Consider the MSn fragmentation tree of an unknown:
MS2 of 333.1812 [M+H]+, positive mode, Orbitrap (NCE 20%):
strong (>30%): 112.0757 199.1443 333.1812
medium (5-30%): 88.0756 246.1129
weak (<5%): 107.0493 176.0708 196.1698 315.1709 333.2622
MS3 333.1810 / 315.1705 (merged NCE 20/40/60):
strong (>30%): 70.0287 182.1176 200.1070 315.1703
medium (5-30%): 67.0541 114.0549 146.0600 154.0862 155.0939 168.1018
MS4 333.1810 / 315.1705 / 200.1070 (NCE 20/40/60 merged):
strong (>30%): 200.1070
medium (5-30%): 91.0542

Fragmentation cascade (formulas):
C18H25N2O4+, minus H2O gives C18H23N2O3+, minus C5H9NO2 gives C13H14NO+
Formula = C18H24N2O4
Smiles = O=C(Cc1cccc(O)c1)N1CCC(C(=O)N2CCOCC2)CC1
